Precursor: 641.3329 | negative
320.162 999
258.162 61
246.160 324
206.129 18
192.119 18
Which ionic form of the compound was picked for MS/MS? [2M-H]-
Molecular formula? C16H23N3O4
Identify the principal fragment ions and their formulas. 320.162 C16H22N3O4-; 258.162 C15H20N3O-; 246.160 C14H20N3O-
Top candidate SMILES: Cc1ccc(C(=O)N2CCN(C3(C(=O)O)CCOC3)CC2)n1C
Which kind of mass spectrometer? Bruker timsTOF Pro 2
Energy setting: stepped 20/40/60 eV
Collision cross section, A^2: 264.7
